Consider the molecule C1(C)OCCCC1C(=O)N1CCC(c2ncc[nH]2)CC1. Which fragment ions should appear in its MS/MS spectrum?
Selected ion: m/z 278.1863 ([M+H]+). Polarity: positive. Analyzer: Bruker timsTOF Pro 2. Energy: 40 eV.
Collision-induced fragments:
DOMINANT, > 30 % | 135.092 [C8H11N2+]	152.119 [C8H14N3+]
INTERMEDIATE, 5–30 % | 82.065 [C5H8N+]	99.080 [C6H11O+]	150.103 [C8H12N3+]	178.098 [C9H12N3O+]
MINOR, ≤ 5 % | 69.045 [C3H5N2+]	81.070 [C6H9+]
CCS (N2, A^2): 163.5
